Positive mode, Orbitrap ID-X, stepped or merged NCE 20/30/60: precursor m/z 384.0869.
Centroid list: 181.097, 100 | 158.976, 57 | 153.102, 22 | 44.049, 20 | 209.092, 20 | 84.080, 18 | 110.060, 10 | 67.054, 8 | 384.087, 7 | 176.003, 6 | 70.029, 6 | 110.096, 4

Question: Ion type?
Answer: [M+H]+
Question: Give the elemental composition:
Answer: C17H19Cl2N3O3
Question: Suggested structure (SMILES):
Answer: CC(C(=O)NCc1ccc(Cl)cc1Cl)N1C(=O)NC2(CCCC2)C1=O
Question: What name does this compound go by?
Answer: N-[(2,4-dichlorophenyl)methyl]-2-{2,4-dioxo-1,3-diazaspiro[4.4]nonan-3-yl}propanamide
